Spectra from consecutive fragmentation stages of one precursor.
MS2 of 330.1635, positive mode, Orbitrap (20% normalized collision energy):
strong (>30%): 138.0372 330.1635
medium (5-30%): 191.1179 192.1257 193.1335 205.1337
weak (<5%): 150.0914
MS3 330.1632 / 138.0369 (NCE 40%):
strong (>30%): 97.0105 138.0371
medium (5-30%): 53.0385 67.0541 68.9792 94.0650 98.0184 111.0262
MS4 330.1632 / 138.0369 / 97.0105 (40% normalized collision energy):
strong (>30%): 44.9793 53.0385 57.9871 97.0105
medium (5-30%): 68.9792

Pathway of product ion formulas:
C18H24N3OS+, minus C11H16N2O gives C7H8NS+, minus C2H3N gives C5H5S+
Adduct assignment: [M+H]+
Composition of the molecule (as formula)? C18H23N3OS
Identify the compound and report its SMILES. COc1ccccc1N1CCN(Cc2nc3c(s2)CCC3)CC1
